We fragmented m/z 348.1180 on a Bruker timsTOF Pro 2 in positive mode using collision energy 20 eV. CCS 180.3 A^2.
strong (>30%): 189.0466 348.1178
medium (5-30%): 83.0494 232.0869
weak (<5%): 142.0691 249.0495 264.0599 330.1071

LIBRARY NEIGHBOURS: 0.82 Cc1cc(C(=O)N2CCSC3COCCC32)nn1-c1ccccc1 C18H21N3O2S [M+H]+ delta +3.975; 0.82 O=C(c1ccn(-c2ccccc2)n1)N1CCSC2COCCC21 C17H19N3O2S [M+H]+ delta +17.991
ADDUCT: [M+H]+
NEUTRAL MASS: 347.1104
CANDIDATE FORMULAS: C17H18FN3O2S (+1.0 ppm), C10H22ClN3O8 (+3.4 ppm), C9H23ClFN7S2 (-6.2 ppm), C10H23FN3O5PS (+7.8 ppm), C14H22FN3O2S2 (-8.7 ppm); 77 CHNOPSFCl formulas within 10 ppm
FORMULA: C17H18FN3O2S
FRAGMENTS: 189.0466 C10H6FN2O+, 83.0494 C5H7O+
SMILES: O=C(c1ccn(-c2ccc(F)cc2)n1)N1CCSC2COCCC21
NAME: 1-(4-fluorophenyl)-3-{octahydropyrano[3,4-b][1,4]thiazine-1-carbonyl}-1H-pyrazole
